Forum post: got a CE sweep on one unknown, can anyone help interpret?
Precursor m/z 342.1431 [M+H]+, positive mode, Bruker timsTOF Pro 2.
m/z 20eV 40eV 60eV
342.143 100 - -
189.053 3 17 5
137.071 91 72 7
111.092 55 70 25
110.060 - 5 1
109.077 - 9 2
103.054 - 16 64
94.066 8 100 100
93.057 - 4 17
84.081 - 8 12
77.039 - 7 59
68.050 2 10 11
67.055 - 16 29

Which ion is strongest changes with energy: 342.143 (C16H19F3N3O2+) at the low end, 94.066 (C6H8N+) at the high end.
FORMULA: C16H18F3N3O2
SMILES: N#CC1CCN(C(=O)NCCc2ccc(OC(F)(F)F)cc2)CC1
